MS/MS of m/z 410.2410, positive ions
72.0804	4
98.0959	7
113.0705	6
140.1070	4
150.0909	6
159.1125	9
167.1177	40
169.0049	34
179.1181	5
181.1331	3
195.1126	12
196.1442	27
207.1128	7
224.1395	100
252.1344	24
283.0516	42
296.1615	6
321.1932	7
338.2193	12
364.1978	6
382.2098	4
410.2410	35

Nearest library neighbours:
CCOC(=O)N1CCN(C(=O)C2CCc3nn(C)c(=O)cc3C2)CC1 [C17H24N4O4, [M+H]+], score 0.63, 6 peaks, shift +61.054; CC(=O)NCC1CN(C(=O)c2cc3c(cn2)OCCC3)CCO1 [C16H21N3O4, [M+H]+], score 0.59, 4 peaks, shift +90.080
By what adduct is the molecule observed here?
[M+H]+
Neutral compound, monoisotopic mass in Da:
409.2325
Formula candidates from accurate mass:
C16H32FN5O6 (+0.2 ppm), C25H29F2N3 (+1.9 ppm), C19H31N5O5 (+2.9 ppm), C19H40ClN3S2 (-3.7 ppm); 25 CHNOPSFCl formulas within 5 ppm
What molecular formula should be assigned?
C19H31N5O5
Determine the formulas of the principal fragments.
338.2193 C16H28N5O3+, 321.1932 C16H25N4O3+, 252.1344 C12H18N3O3+, 224.1395 C11H18N3O2+, 207.1128 C11H15N2O2+, 196.1442 C10H18N3O+, 195.1126 C10H15N2O2+, 167.1177 C9H15N2O+
Candidate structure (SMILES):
CCCN1CCC2(CC1)NC(=O)N(CC(=O)N1CCN(C(=O)OCC)CC1)C2=O
Which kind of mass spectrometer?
Orbitrap ID-X
CE:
NCE 45
